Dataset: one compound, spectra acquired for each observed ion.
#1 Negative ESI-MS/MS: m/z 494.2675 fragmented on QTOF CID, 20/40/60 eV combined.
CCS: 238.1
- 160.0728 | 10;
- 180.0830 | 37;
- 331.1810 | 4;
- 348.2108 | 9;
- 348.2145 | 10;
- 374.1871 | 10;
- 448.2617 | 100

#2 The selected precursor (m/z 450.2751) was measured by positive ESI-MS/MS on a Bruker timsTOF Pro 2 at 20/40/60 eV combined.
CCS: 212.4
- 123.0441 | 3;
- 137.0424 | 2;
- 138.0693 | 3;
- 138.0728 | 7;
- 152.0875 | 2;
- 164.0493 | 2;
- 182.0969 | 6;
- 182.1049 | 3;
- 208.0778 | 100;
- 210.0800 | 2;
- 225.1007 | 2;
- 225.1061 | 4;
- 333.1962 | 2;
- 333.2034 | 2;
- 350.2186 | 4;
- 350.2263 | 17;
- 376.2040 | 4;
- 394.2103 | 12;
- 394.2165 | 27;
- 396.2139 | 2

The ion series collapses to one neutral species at 449.2693 from 494.2675 as [M+HCOO]-; 449.2678 from 450.2751 as [M+H]+.
1. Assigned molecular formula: C24H36FN3O4
2. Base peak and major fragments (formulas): from the [M+H]+ precursor, 394.2165 C20H29FN3O4+; 376.2040 C20H27FN3O3+; 208.0778 C11H11FNO2+; 138.0728 C8H9FN+
3. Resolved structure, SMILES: CC(C)(C)OC(=O)NCC1CCC(CNC(=O)c2ccc(N3CCOCC3)c(F)c2)CC1
4. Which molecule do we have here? tert-butyl N-{[(1r,4r)-4-({[3-fluoro-4-(morpholin-4-yl)phenyl]formamido}methyl)cyclohexyl]methyl}carbamate
